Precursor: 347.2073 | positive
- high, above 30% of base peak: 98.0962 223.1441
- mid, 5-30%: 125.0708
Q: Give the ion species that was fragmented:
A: [M+H]+
Q: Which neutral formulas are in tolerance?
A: C15H30ClF3N2O (+0.4 ppm), C18H26N4O3 (-1.3 ppm), C10H28ClFN8O2 (-2.2 ppm), C17H30O7 (+2.5 ppm); 16 CHNOPSFCl formulas within 5 ppm
Q: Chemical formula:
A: C18H26N4O3
Q: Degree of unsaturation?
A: 8
Q: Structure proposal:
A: n1cnc(OCC2CCN(C(=O)C3CCC(=O)NC3)CC2)c(C)c1C
Q: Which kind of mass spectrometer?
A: Orbitrap ID-X
Q: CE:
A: NCE 30%
